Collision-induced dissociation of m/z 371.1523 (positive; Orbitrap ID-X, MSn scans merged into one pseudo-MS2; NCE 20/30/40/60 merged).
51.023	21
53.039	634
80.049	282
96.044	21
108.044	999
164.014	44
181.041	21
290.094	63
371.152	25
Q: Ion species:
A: [M+H]+
Q: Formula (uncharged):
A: C19H19FN4O3
Q: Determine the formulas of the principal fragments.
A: 290.094 C14H13FN3O3+, 164.014 C8H3FNO2+, 108.044 C6H6NO+, 80.049 C5H6N+, 53.039 C4H5+
Q: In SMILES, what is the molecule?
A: Cn1cccc1C(=O)N1CCC(n2c(=O)[nH]c3ccc(F)cc3c2=O)CC1
